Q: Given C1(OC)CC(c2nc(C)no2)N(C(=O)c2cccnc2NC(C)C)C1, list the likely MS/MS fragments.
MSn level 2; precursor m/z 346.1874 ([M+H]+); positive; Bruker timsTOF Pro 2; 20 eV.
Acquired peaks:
> 30 %: [163.087, 346.188]
5–30 %: [121.040, 145.077, 304.141]
